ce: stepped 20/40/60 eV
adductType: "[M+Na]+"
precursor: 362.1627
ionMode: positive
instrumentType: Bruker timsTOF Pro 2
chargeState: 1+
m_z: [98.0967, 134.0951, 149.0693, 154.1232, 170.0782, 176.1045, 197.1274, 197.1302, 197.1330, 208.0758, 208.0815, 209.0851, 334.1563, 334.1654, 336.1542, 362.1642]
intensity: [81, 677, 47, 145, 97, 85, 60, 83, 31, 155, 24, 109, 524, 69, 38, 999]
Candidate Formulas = C23H21N3 (-0.2 ppm), C15H25N5O2S (+1.7 ppm), C14H30ClN3O2S (-3.7 ppm), C16H26N3O3P (+6.8 ppm), C18H27FNO2P (-8.4 ppm); 32 CHNOPSFCl formulas within 10 ppm
Formula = C15H25N5O2S
Fragments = 176.1045 C9H15NNaO+; 154.1232 C9H16NO+; 134.0951 C7H13NNa+
Rdbe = 6
Smiles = CC1CCCC(C)N1C(=O)CSc1nnnn1C1CCOCC1
